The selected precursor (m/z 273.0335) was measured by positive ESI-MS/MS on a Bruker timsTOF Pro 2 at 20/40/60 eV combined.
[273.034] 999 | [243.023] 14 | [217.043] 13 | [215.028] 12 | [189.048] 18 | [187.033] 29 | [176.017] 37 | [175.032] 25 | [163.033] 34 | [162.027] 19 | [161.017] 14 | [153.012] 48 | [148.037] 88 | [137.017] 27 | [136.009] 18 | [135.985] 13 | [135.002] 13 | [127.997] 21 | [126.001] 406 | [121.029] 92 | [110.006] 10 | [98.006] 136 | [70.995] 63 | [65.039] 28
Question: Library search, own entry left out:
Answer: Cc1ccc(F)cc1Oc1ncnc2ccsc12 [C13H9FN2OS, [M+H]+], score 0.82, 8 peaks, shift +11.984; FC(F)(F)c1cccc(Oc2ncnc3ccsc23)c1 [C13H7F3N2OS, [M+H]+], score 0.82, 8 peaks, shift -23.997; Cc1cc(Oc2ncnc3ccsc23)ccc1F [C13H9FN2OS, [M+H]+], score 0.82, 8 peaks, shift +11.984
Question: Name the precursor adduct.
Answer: [M+H]+
Question: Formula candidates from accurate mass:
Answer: C13H5F5O (+0.6 ppm), C13H8N2O3S (+2.4 ppm), C12H10ClFO4 (+3.9 ppm), C7H8ClF3N4O2 (-9.4 ppm); 46 CHNOPSFCl formulas within 10 ppm
Question: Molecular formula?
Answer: C13H8N2O3S
Question: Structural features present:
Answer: benzene ring, thiophene, pyrimidine
Question: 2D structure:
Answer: c1nc(Oc2ccc3c(c2)OCO3)c2sccc2n1
